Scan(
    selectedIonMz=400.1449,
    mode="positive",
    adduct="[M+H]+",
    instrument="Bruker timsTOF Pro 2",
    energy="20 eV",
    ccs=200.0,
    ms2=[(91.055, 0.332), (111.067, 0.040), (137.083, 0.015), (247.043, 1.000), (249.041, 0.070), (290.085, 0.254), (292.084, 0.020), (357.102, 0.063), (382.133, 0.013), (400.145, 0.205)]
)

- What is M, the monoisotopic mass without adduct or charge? 399.1365
- Formula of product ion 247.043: C13H11O3S+
- Going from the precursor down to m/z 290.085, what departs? C4H6N4
- Molecular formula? C19H21N5O3S
- Sum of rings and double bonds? 12
- Substructure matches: sulfonamide; benzene ring
- Proposed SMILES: CC(NS(=O)(=O)c1ccc(OCc2ccccc2)cc1)c1nnnn1C1CC1
